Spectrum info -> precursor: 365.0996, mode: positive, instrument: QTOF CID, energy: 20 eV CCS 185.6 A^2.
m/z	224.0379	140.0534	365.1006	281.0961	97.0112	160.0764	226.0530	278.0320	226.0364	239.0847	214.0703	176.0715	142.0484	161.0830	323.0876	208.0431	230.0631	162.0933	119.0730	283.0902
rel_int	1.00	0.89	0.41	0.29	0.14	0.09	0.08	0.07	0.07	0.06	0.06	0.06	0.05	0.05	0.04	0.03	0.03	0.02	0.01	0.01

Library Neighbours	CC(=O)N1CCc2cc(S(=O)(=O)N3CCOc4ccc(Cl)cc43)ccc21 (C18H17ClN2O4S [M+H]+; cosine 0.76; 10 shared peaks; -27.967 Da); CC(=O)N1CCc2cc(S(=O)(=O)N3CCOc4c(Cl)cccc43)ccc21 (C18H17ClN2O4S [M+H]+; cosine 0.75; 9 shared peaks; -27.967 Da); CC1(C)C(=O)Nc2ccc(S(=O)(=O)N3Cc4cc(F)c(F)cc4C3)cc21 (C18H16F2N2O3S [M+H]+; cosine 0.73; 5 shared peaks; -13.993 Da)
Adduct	[M+H]+
Neutral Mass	364.0915
Candidate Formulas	C13H23ClF2O5S (+0.1 ppm), C10H18ClN8O3P (-1.3 ppm), C17H20N2O3S2 (+2.2 ppm), C19H21ClO3S (+6.4 ppm), C10H25N2O6PS2 (+8.7 ppm); 138 CHNOPSFCl formulas within 10 ppm
Formula	C17H20N2O3S2
Fragments	281.0961 C13H17N2O3S+, 278.0320 C13H12NO2S2+, 239.0847 C11H15N2O2S+, 226.0530 C10H12NO3S+, 224.0379 C10H10NO3S+, 160.0764 C10H10NO+, 140.0534 C7H10NS+, 97.0112 C5H5S+
Smiles	c1(CN(CC)S(=O)(=O)c2ccc3c(c2)CCN3C(C)=O)cccs1
